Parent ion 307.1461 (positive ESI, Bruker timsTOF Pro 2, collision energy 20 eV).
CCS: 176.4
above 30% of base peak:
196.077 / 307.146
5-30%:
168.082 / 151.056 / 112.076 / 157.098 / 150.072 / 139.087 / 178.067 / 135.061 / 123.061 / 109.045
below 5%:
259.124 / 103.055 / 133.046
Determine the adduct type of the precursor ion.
[M+H]+
Composition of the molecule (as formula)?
C16H19FN2O3
Which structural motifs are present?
amide; lactam; benzene ring; aryl fluoride
What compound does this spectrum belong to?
rac-(2R,4R)-N-[3-(2-fluorophenyl)oxetan-3-yl]-4-methyl-6-oxopiperidine-2-carboxamide
Identify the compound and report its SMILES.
CC1CC(=O)NC(C(=O)NC2(c3ccccc3F)COC2)C1
